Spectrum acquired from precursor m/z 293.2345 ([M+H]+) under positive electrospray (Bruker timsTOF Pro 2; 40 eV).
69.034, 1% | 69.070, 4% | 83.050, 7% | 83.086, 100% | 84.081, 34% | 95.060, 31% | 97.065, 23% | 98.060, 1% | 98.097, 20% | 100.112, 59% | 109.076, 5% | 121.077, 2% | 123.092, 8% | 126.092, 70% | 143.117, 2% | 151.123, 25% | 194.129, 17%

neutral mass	292.2263
formula	C16H28N4O
fragments	151.123 C9H15N2+, 126.092 C7H12NO+, 100.112 C6H14N+, 98.097 C6H12N+, 97.065 C6H9O+, 95.060 C5H7N2+, 84.081 C5H10N+, 83.086 C6H11+
smiles	N1(C(=O)NCC(c2ccnn2C)C(C)C)CCC(C)(C)C1
